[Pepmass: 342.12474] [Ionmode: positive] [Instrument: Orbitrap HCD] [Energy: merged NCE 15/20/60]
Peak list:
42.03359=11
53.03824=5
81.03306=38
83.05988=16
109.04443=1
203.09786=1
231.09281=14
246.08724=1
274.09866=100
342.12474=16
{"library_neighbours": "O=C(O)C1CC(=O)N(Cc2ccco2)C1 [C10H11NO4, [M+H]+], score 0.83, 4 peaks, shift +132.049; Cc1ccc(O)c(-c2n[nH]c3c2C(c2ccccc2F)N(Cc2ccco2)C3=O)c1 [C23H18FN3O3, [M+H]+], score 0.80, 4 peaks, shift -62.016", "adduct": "[M+H]+", "candidate_formulas": "C18H16FN3O3 (-0.3 ppm), C16H18F3N3S (+0.3 ppm), C11H16FN9OS (-2.3 ppm), C12H17FN7O2P (+2.7 ppm), C13H25ClNO5P (+4.6 ppm); 34 CHNOPSFCl formulas within 5 ppm", "formula": "C18H16FN3O3", "fragments": "274.09866 C14H13FN3O2+; 231.09281 C13H12FN2O+; 83.05988 C4H7N2+; 81.03306 C5H5O+; 53.03824 C4H5+; 42.03359 C2H4N+", "rdbe": "12", "groups": "lactam; urea; benzene ring; furan; aryl fluoride", "smiles": "CN1C(=O)NC(c2ccc(F)cc2)C2=C1CN(Cc1ccco1)C2=O"}
